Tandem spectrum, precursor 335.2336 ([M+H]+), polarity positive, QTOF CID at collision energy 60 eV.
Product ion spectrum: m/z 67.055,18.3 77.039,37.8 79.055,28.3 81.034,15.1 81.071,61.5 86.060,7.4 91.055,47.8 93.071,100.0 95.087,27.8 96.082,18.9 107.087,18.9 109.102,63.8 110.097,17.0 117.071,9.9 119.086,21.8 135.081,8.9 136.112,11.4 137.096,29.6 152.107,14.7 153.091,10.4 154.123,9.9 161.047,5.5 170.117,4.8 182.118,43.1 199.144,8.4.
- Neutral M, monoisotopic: 334.2256
- Elemental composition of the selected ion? C19H31N2O3+
- Identify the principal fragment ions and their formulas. 182.118 C10H16NO2+; 137.096 C9H13O+; 109.102 C8H13+; 93.071 C7H9+; 91.055 C7H7+; 81.071 C6H9+; 79.055 C6H7+; 77.039 C6H5+
- m/z 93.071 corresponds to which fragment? C7H9+
- What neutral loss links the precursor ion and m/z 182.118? C9H15NO
- What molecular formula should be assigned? C19H30N2O3
- Unsaturation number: 6
- Functional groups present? amide; piperidine
- Structural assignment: CC1CCC(=CC(=O)N2CCC(C3OCCC3C(N)=O)CC2)CC1
